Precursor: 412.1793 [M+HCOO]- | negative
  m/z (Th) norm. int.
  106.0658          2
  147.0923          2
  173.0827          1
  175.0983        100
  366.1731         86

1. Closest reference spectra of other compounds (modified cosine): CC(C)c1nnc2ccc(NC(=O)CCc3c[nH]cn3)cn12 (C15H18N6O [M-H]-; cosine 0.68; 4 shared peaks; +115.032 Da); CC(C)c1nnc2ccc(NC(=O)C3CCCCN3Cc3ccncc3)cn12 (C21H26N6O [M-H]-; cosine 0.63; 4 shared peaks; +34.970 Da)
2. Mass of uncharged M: 367.1808
3. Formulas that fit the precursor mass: C20H22FN5O (+0.7 ppm), C12H29N7O2S2 (-3.6 ppm), C19H26FNO5 (+4.3 ppm), C17H28F3NO2S (+4.9 ppm); 25 CHNOPSFCl formulas within 5 ppm
4. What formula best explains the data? C20H22FN5O
5. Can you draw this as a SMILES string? CC(C)c1nnc2ccc(NC(=O)NC3CC(c4cccc(F)c4)C3)cn12
6. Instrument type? Orbitrap ID-X
7. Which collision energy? stepped or merged NCE 15/20/60
